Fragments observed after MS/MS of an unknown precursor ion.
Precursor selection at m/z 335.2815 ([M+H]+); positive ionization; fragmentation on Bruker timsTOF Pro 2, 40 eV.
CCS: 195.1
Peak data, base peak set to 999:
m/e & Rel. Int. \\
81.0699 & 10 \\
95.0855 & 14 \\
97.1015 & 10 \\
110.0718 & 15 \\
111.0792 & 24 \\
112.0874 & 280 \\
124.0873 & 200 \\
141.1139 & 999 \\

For [M+H]+ the neutral molecule weighs 335.2815 - 1.0073 = 334.2742.
7 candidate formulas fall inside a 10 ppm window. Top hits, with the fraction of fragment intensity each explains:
C16H35FN4O2 -0.5 ppm, 1%
C17H39N2O2P -2.1 ppm, 97%
C19H34N4O +2.9 ppm, 100%
C12H31FN10 +7.5 ppm, 86%
Most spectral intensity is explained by C19H34N4O; it sits at +2.9 ppm with RDBE 5.
Diagnostic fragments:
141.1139 C6H13N4+, loss of C13H22O
124.0873 C6H10N3+, loss of C13H25NO
112.0874 C5H10N3+, loss of C14H25NO
Substructures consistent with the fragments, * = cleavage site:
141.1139 *NCC(C)c1nncn1C
124.0873 *CC(C)c1nncn1C
112.0874 *C(C)c1nncn1C
Identified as N-[2-(4-methyl-4H-1,2,4-triazol-3-yl)propyl]-2-[4-(2-methylbutan-2-yl)cyclohexyl]acetamide (C19H34N4O); SMILES: CCC(C)(C)C1CCC(CC(=O)NCC(C)c2nncn2C)CC1
